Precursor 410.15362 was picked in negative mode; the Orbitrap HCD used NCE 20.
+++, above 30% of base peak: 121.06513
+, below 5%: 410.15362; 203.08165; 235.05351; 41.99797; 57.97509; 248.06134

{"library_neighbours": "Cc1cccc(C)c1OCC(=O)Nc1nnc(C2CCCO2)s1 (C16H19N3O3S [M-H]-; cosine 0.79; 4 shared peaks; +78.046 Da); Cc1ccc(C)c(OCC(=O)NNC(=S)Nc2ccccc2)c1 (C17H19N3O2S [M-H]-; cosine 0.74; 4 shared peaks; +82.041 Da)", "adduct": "[M-H]-", "neutral_mass": "411.1617", "candidate_formulas": "C19H23F2N3O5 (+0.8 ppm), C12H23F2N9O3S (-0.9 ppm), C22H25N3O3S (-1.9 ppm), C16H31Cl2N5OS (-4.2 ppm); 64 CHNOPSFCl formulas within 5 ppm", "formula": "C22H25N3O3S", "precursor_ion": "C22H24N3O3S-", "name": "2-({5-[(2,6-dimethylphenoxy)methyl]-1,3,4-oxadiazol-2-yl}sulfanyl)-N-(2,4,6-trimethylphenyl)acetamide", "smiles": "Cc1cc(C)c(NC(=O)CSc2nnc(COc3c(C)cccc3C)o2)c(C)c1"}
